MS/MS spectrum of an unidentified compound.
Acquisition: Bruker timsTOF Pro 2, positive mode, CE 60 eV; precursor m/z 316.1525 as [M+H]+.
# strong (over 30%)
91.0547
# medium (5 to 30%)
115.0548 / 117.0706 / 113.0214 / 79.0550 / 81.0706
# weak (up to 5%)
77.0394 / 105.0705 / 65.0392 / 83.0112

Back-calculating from [M+H]+, 316.1525 - 1.0073 yields a neutral mass of 315.1452 Da.
38 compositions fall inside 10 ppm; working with C16H20F3NO2 (+1.9 ppm; RDBE 6).
Breaking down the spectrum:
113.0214 C3H4F3O+, loss of C13H17NO
91.0547 C7H7+, loss of C9H14F3NO2; benzyl/tropylium
81.0706 C6H9+, loss of C10H12F3NO2
Bond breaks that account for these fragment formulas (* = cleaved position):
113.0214 *COCC(F)(F)F
91.0547 *C(*)c1ccccc1
81.0706 *CC1CCCC1*
Record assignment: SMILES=O=C(COCC(F)(F)F)NCC1CCCC1c1ccccc1; formula=C16H20F3NO2
